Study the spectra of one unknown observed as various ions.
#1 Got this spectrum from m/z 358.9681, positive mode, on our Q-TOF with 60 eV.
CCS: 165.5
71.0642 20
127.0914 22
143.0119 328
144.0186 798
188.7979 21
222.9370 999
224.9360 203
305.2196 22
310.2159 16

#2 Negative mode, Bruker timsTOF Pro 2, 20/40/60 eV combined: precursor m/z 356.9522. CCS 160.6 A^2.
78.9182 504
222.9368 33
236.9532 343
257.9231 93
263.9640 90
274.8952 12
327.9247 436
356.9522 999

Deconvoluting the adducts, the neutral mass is 357.9608 from 358.9681 as [M+H]+, 357.9595 from 356.9522 as [M-H]-.
{"formula": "C10H10BrF3N2O2S", "fragments": "from the [M+H]+ precursor, 222.9370 C7H3BrF3+; 144.0186 C7H3F3+", "smiles": "O=S(=O)(NC1CNC1)c1ccc(Br)cc1C(F)(F)F"}
